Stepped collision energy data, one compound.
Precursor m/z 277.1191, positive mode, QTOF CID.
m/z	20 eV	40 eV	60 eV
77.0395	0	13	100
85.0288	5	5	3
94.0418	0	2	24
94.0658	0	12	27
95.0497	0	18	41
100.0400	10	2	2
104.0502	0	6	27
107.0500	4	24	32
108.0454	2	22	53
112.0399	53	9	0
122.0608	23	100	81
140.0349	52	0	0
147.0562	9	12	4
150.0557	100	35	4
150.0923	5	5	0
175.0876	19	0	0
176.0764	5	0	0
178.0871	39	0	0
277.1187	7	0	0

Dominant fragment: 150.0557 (C8H8NO2+) at low energy, 77.0395 (C6H5+) at high energy.
Q: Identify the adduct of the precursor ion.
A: [M+H]+
Q: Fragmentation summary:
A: 178.0871 C10H12NO2+, 175.0876 C10H11N2O+, 150.0557 C8H8NO2+, 140.0349 C6H6NO3+, 122.0608 C7H8NO+, 112.0399 C5H6NO2+, 108.0454 C6H6NO+, 107.0500 C7H7O+
Q: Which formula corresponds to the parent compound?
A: C14H16N2O4
Q: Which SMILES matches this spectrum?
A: CCOc1ccc(NC(=O)COc2cc(C)on2)cc1
